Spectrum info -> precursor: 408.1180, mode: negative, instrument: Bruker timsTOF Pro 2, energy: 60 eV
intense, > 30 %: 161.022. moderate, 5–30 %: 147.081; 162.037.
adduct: [M+HCOO]-
formula: C18H16F3N3O2
smiles: OC(COc1ccccc1C(F)(F)F)Cn1nccc1-c1ccncc1
